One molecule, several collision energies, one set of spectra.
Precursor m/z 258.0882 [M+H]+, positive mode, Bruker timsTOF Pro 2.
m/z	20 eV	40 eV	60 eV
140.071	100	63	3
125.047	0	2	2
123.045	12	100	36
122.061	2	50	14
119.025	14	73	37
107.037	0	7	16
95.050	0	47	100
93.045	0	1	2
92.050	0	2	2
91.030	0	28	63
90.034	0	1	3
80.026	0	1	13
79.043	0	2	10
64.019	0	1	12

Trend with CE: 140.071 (C7H10NO2+) dominant early, 95.050 (C6H7O+) dominant late.
{"fragments": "140.071 C7H10NO2+, 123.045 C7H7O2+, 122.061 C7H8NO+, 119.025 C6H3N2O+, 107.037 C6H5NO+, 95.050 C6H7O+, 91.030 C5H3N2+, 79.043 C5H5N+", "formula": "C13H11N3O3", "smiles": "c1(OC)ccc(O)c(NC(=O)c2cc(C#N)c[nH]2)c1"}
